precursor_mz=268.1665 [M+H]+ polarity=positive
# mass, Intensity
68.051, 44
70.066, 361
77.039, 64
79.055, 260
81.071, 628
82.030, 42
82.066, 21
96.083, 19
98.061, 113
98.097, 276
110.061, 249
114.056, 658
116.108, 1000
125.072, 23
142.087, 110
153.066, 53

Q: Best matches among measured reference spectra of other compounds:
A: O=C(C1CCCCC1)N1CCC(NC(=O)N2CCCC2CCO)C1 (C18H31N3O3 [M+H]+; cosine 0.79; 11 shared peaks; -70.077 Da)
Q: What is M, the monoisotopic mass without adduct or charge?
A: 267.1583
Q: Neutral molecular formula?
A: C13H21N3O3
Q: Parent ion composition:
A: C13H22N3O3+
Q: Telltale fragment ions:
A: 70.066 = pyrrolinium (proline/pyrrolidine immonium)
Q: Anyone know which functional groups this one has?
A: alcohol, urea, pyrrolidine
Q: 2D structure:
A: Cc1cc(CCNC(=O)N2CCCC2CCO)on1
Q: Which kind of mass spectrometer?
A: Bruker timsTOF Pro 2
Q: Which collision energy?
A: 40 eV
